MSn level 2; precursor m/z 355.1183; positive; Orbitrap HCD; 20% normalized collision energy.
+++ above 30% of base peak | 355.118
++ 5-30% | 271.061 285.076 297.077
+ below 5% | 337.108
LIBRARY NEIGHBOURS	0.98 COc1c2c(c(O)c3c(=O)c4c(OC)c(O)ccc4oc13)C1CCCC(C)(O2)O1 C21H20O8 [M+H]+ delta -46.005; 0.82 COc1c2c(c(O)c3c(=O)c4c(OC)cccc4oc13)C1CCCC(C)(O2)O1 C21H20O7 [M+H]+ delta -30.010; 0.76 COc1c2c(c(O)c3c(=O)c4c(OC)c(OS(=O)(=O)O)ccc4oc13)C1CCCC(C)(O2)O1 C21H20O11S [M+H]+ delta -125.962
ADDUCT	[M+H]+
FORMULA	C20H18O6
SMILES	O=c1c2c(OC)cccc2oc2cc3c(c(O)c12)C1CCCC(C)(O3)O1
NAME	Chaetoxanthone B
